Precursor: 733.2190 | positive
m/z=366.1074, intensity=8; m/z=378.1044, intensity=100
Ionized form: [2M+Na]+. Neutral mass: 355.1144. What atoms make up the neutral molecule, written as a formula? C16H16F3N3O3. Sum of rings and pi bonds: 9. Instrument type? Bruker timsTOF Pro 2. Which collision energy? stepped 20/40/60 eV. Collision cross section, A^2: 254.5.
